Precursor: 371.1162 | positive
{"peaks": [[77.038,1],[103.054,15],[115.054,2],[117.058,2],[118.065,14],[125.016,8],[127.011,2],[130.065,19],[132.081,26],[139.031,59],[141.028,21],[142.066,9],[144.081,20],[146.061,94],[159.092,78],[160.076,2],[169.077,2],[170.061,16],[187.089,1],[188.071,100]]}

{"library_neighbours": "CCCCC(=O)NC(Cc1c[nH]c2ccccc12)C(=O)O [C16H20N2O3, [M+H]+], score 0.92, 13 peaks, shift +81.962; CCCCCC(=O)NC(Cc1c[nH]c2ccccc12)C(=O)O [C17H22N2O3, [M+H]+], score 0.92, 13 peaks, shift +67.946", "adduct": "[M+H]+", "formula": "C20H19ClN2O3", "precursor_ion": "C20H20ClN2O3+", "smiles": "O=C(CCc1ccccc1Cl)NC(Cc1c[nH]c2ccccc12)C(=O)O", "instrument": "Bruker timsTOF Pro 2", "collision_energy": "40 eV", "ccs": "178.9"}
